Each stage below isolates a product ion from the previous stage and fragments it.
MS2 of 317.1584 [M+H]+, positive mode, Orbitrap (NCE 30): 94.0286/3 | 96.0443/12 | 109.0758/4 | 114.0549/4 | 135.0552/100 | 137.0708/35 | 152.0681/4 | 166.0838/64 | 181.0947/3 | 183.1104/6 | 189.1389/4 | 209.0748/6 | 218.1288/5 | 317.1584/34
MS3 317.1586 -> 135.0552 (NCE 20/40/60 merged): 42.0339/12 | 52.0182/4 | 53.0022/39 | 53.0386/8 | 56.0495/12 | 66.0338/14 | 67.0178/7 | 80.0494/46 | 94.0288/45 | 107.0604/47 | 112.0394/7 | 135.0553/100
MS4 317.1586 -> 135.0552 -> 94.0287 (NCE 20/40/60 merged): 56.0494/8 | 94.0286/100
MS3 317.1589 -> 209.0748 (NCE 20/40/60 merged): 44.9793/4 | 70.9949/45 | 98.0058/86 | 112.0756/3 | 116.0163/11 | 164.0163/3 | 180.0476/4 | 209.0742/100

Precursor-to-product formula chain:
C14H20F3N4O+ -(C7H13F3N2)-> C7H7N2O+ -(C2H3N)-> C5H4NO+
Which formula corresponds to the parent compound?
C14H19F3N4O
Enter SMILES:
Cc1ncc(C(=O)NC2CCCN(CC(F)(F)F)C2)c(C)n1
